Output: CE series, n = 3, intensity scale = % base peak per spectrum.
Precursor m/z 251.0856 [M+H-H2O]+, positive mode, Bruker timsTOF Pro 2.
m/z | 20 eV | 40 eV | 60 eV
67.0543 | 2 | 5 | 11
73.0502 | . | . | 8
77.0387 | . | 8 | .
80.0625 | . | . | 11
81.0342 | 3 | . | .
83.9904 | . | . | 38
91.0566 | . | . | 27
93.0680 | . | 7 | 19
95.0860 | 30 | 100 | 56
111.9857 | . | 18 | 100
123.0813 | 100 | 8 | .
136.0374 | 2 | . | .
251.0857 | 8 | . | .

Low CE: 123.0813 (C8H11O+) most intense. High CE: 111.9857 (C4H2NOS+) most intense.
1. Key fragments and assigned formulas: 123.0813 C8H11O+, 111.9857 C4H2NOS+, 95.0860 C7H11+, 93.0680 C7H9+, 83.9904 C3H2NS+, 80.0625 C6H8+, 67.0543 C5H7+
2. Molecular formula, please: C12H16N2O3S
3. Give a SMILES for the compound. O=C(NC1CCCCCC1C(=O)O)c1cscn1
4. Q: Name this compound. 2-(1,3-thiazole-4-amido)cycloheptane-1-carboxylic acid
